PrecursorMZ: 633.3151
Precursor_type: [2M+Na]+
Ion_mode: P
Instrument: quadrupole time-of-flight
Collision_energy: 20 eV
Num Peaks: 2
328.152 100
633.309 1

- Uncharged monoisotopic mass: 305.1627
- Top-ranked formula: C17H23NO4
